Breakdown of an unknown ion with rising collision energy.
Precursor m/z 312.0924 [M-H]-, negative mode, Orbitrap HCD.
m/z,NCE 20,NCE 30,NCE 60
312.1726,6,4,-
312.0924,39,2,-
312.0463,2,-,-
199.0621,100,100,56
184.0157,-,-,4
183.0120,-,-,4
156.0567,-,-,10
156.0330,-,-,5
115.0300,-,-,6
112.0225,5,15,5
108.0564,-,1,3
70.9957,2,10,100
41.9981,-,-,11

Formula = C15H15N5OS
Smiles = Cc1nc(-c2cccc(NC(=O)c3sc(C)nc3C)c2)n[nH]1
